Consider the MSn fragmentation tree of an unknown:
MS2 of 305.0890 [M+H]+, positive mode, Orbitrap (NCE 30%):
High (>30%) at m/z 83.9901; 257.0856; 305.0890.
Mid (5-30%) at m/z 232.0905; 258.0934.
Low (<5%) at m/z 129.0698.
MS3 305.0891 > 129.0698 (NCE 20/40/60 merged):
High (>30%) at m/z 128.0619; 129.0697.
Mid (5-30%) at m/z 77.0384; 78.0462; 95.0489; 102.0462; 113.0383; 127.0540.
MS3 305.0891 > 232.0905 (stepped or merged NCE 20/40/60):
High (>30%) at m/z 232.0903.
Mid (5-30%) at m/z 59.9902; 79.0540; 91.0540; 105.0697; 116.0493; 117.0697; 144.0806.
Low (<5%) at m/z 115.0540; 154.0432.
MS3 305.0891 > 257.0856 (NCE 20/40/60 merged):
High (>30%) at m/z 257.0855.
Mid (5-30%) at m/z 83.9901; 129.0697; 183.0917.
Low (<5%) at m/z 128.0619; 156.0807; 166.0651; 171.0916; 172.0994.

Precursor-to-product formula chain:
C14H17N4S2+ -(CH4S)-> C13H13N4S+
FORMULA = C14H16N4S2
SMILES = c1(CCCc2nn3c(CSC)nnc3s2)ccccc1
